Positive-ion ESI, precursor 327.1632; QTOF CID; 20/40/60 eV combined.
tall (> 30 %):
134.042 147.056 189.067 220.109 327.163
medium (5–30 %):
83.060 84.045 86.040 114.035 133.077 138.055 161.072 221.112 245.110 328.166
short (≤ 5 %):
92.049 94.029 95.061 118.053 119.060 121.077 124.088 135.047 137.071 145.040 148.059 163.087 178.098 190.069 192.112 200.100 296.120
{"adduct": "[M+H]+", "fragments": "220.109 C11H14N3O2+, 189.067 C10H9N2O2+, 134.042 C5H6F2NO+, 84.045 C4H6NO+, 83.060 C4H7N2+", "formula": "C15H20F2N4O2", "smiles": "CN1C(=O)CCC(C(=O)N2CCC(F)(F)C2)C1c1ccnn1C"}
